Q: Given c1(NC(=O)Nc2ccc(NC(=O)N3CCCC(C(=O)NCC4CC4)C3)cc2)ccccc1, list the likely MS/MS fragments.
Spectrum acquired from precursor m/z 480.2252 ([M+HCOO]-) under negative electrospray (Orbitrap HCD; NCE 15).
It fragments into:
strong (>30%): 434.2194 [C24H28N5O3-] 315.1816 [C17H23N4O2-]
medium (5-30%): 341.1610 [C18H21N4O3-] 181.1340 [C10H17N2O-]
weak (<5%): 252.0768 [C14H10N3O2-]
